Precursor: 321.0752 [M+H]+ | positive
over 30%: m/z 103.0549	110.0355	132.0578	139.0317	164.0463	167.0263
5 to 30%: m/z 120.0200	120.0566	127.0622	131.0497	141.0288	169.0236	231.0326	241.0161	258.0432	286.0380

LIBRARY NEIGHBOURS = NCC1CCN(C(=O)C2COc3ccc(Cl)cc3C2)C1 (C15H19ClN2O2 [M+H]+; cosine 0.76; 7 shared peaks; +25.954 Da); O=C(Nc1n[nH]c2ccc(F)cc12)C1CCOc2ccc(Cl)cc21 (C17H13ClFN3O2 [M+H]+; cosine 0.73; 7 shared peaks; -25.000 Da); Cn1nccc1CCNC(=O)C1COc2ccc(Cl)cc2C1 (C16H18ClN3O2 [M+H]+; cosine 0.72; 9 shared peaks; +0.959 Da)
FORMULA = C14H13ClN4O3
FRAGMENTS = 167.0263 C9H8ClO+, 139.0317 C8H8Cl+, 110.0355 C4H4N3O+
SMILES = NC(=O)c1[nH]ncc1NC(=O)C1COc2ccc(Cl)cc2C1
INSTRUMENT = Bruker timsTOF Pro 2
COLLISION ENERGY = 40 eV
CCS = 171.1
